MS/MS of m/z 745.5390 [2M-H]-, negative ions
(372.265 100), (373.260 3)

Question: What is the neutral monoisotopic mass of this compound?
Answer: 373.2729
Question: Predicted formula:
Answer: C22H35N3O2
Question: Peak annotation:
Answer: 372.265 C22H34N3O2-
Question: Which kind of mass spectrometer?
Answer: Bruker timsTOF Pro 2
Question: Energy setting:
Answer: 40 eV
Question: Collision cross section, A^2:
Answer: 281.7
